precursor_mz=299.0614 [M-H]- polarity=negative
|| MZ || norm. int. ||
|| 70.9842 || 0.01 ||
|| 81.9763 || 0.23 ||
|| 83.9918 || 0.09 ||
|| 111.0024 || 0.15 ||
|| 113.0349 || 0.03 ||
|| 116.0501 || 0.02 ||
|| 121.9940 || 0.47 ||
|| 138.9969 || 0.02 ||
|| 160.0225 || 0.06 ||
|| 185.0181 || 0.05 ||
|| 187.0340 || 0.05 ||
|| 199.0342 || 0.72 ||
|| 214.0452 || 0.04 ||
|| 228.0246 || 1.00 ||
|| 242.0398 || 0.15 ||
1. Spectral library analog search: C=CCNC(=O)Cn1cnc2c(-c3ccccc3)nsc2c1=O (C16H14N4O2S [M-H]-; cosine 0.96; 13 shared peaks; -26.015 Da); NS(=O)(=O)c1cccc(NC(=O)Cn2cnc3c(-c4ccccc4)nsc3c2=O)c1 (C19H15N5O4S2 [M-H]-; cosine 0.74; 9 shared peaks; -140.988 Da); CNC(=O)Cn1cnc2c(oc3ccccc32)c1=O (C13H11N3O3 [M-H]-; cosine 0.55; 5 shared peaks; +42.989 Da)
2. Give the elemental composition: C14H12N4O2S
3. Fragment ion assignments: 242.0398 C12H8N3OS-; 228.0246 C11H6N3OS-; 214.0452 C11H8N3S-
4. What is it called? N-methyl-2-{7-oxo-3-phenyl-6H,7H-[1,2]thiazolo[4,5-d]pyrimidin-6-yl}acetamide
5. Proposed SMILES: CNC(=O)Cn1cnc2c(-c3ccccc3)nsc2c1=O
6. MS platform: Bruker timsTOF Pro 2
7. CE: 40 eV
8. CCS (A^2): 164.5
